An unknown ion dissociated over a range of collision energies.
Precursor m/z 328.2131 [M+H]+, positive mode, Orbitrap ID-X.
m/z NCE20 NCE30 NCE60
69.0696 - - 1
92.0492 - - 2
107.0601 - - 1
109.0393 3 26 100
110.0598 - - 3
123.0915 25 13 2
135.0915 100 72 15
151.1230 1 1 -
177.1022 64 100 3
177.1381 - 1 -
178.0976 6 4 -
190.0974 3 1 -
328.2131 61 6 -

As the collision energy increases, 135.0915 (C8H11N2+) gives way to 109.0393 (C5H5N2O+) as the dominant ion.
Peak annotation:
177.1022 C10H13N2O+, 135.0915 C8H11N2+, 123.0915 C7H11N2+, 109.0393 C5H5N2O+
Formula:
C18H25N5O
Any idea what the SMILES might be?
Cc1c(C(=O)NCc2ncccc2N(C)C)cnn1C1CCCC1
